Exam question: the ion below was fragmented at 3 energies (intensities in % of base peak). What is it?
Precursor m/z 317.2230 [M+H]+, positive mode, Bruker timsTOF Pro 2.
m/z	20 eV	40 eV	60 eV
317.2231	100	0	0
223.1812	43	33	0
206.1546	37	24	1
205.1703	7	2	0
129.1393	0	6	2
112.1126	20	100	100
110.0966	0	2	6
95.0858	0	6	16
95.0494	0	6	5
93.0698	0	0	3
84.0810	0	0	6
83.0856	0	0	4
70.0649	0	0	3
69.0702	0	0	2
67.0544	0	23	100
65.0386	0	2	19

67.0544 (C5H7+) becomes the base peak at high energy, while 317.2231 (C19H29N2O2+) holds that role at low energy.
Formula	C19H28N2O2
Smiles	O=C(NCC1CCCCN(C(=O)C2CC=CC2)C1)C1CC=CC1
